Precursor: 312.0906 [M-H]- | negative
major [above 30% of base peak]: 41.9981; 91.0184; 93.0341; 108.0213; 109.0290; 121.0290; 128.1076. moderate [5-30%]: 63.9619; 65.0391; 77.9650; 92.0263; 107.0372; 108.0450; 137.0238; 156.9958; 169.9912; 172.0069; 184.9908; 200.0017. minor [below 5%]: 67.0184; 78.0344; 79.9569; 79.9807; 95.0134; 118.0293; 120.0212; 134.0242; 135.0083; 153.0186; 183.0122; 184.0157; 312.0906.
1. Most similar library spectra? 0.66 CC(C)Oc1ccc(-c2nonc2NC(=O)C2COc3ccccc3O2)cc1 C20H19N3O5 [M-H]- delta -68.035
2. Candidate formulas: C12H21F2NO2S2 (-1.0 ppm), C8H20N5O4PS (+1.6 ppm), C14H19NO5S (-1.7 ppm), C18H11N5O (+4.8 ppm); 20 CHNOPSFCl formulas within 5 ppm
3. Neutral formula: C14H19NO5S
4. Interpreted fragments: 109.0290 C6H5O2-; 93.0341 C6H5O-; 41.9981 CNO-
5. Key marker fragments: 41.9981 = cyanate
6. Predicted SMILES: c1cc2c(cc1S(=O)(=O)NC(=O)CC(C)C(C)C)OCO2
7. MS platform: Orbitrap ID-X
8. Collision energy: NCE 60
